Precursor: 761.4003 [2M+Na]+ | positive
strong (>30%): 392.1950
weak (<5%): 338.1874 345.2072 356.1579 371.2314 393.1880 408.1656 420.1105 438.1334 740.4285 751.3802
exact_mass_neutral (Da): 369.2052. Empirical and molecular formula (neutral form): C21H27N3O3. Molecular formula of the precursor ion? C42H54N6NaO6+. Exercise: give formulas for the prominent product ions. 392.1950 C21H27N3NaO3+. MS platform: Bruker timsTOF Pro 2. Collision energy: 20/40/60 eV combined. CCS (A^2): 266.4.
